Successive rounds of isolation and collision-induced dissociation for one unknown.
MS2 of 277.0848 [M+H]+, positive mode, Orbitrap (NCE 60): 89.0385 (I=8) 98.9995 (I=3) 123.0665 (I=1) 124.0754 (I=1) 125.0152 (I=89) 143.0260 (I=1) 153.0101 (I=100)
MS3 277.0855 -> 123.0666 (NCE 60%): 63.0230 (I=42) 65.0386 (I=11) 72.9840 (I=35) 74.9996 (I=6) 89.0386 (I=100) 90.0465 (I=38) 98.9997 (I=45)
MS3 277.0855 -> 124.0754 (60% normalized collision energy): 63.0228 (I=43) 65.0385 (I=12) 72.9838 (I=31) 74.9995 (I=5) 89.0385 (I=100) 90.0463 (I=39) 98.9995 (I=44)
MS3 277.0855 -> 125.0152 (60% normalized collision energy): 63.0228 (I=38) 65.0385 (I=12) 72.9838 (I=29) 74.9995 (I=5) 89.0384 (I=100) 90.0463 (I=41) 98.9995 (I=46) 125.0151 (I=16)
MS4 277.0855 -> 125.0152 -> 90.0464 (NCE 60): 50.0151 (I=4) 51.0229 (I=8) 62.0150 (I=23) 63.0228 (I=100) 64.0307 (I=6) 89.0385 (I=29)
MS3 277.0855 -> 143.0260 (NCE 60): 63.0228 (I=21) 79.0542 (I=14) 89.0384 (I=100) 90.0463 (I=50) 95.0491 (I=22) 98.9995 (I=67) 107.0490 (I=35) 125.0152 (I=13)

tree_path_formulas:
C13H14ClN4O+ -(C8H7ClO)-> C5H7N4+
C13H14ClN4O+ -(C6H8N4O)-> C7H6Cl+ -(Cl)-> C7H6+
FORMULA	C13H13ClN4O
SMILES	Cc1cccc(C(=O)N2CCn3cnnc3C2)c1Cl
